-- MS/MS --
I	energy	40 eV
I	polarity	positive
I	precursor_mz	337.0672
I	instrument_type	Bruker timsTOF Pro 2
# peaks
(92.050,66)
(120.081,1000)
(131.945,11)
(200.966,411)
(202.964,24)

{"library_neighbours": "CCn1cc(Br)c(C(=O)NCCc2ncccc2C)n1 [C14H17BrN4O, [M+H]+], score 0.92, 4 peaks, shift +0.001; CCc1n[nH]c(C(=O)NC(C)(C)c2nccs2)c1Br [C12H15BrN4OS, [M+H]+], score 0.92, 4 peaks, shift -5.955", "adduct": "[M+H]+", "formula": "C14H17BrN4O", "groups": "amide; pyridine; pyrazole; aryl bromide", "smiles": "Cc1cccnc1CCNC(=O)c1nn(C)c(C)c1Br"}
